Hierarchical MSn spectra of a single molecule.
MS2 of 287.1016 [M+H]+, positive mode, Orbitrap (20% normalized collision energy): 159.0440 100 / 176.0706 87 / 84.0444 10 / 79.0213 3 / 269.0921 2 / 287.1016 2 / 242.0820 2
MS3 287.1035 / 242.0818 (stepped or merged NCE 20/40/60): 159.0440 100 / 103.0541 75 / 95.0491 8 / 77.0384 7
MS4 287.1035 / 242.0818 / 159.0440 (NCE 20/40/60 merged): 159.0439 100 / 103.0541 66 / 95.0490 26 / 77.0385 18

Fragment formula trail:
C15H15N2O4+, minus CH3NO gives C14H12NO3+, minus C4H5NO gives C10H7O2+
- Neutral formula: C15H14N2O4
- Structure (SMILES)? Cc1ccc2oc(C(=O)NC3CCC(=O)NC3=O)cc2c1
